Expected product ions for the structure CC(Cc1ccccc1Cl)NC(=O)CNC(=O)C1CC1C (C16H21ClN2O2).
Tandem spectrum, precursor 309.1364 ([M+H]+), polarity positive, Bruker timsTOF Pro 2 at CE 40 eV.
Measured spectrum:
strong (>30%): 83.0497 [C5H7O+] 125.0158 [C7H6Cl+]
medium (5-30%): 153.0472 [C9H10Cl+] 170.0741 [C9H13ClN+]
weak (<5%): 112.0766 [C6H10NO+]
